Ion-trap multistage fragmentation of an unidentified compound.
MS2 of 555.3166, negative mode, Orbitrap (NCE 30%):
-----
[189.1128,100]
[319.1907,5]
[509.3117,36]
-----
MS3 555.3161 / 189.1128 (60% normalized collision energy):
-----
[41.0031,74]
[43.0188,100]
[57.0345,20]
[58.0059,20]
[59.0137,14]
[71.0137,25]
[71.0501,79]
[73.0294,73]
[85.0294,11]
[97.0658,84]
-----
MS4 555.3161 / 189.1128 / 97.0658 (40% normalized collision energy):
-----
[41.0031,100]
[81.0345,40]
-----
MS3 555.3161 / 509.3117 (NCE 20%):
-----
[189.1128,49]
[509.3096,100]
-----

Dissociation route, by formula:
C29H47O10-, minus C20H30O6 gives C9H17O4-, minus C3H8O3 gives C6H9O-
C29H47O10-, minus CH2O2 gives C28H45O8-
ADDUCT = [M+HCOO]-
FORMULA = C28H46O8
SMILES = CC(CC(O)C(C)(O)C1CCC2(O)C3=CC(=O)C4CC(O)C(O)CC4(C)C3CCC12C)C(C)(O)CO
